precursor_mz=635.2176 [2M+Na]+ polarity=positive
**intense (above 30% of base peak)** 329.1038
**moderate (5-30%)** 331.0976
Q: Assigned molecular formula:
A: C16H19ClN2O2
Q: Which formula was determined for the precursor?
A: C32H38Cl2N4NaO4+
Q: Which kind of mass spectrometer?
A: Bruker timsTOF Pro 2
Q: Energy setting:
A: 40 eV
Q: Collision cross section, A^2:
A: 235.4
